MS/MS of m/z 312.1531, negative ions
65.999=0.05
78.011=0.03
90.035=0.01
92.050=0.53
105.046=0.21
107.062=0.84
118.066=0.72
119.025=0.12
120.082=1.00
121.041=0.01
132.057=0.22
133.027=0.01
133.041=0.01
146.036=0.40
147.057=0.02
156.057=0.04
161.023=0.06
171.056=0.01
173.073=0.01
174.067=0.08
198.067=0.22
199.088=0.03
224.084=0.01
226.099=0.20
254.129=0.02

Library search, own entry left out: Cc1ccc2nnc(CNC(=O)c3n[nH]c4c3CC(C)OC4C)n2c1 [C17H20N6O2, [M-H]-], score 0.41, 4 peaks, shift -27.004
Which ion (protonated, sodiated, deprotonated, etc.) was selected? [M-H]-
Provide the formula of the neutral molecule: C15H21F2N3O2
Major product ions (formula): 132.057 C7H6N3-; 119.025 C6H3N2O-; 107.062 C6H7N2-; 105.046 C6H5N2-; 92.050 C6H6N-
Identify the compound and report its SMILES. C1CCc2[nH]nc(C(=O)NCC(F)(F)C3(O)CCCCC3)c21
MS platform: Bruker timsTOF Pro 2
CE: 60 eV
CCS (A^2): 173.3
